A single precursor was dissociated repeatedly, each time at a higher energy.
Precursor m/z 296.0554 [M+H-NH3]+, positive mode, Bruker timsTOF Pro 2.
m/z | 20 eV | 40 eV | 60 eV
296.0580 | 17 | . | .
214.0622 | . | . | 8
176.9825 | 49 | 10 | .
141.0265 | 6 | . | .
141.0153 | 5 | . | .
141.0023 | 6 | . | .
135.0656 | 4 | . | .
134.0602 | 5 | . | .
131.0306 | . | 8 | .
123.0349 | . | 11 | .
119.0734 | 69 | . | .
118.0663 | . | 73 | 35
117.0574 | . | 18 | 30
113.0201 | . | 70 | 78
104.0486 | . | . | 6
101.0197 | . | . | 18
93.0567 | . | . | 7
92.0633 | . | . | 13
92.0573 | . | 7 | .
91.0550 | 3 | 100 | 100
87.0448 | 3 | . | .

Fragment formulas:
176.9825 C6H3F2O2S+; 119.0734 C8H9N+; 117.0574 C8H7N+; 113.0201 C6H3F2+
Assigned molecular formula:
C14H14F2N2O2S
Structure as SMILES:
c1(S(=O)(=O)NCC(N)c2ccccc2)cc(F)ccc1F
